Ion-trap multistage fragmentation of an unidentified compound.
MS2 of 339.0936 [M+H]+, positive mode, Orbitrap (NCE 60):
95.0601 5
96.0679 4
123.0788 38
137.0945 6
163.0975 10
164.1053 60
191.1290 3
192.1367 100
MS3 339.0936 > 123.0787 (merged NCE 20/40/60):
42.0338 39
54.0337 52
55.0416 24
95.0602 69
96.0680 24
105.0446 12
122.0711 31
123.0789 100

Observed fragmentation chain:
C14H19N4O2S2+ -(C8H10NO2S2)-> C6H9N3+
FORMULA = C14H18N4O2S2
SMILES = Cc1nc(N2CCCC2)nc(C)c1NS(=O)(=O)c1cccs1
